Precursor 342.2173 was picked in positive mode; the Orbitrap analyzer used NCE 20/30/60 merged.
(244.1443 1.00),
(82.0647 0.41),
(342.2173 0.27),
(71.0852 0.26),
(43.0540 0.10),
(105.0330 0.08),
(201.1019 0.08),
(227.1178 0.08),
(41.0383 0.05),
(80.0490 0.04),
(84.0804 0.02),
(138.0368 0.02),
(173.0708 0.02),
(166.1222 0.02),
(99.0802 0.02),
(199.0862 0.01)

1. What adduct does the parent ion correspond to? [M+H]+
2. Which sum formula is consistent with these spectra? C20H27N3O2
3. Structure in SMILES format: c1(-c2nnc(CC3CCN(C(=O)C(CC)CC)CC3)o2)ccccc1
